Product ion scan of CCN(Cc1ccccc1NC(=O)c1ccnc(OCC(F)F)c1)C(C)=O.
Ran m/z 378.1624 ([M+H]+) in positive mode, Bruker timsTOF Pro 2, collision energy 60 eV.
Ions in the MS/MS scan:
**LESS ABUNDANT, 5 to 30%** 83.0297, 131.0306, 169.0768, 182.0668, 198.0783
**ABUNDANT, over 30%** 132.0451, 154.0659, 158.0417, 181.0769, 186.0374, 197.0720, 209.0723
Collision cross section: 187.9
